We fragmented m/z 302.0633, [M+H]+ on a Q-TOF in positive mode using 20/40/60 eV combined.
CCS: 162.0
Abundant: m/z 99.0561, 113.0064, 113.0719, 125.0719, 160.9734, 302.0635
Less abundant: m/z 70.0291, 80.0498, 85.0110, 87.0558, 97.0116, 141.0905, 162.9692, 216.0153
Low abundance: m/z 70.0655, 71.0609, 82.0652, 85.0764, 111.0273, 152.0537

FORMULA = C11H15N3O3S2
GROUPS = sulfonamide; urea; thiophene
SMILES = C1CN(C2CN(S(=O)(=O)c3ccc(C)s3)C2)C(=O)N1
NAME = 1-{1-[(5-methylthiophen-2-yl)sulfonyl]azetidin-3-yl}imidazolidin-2-one
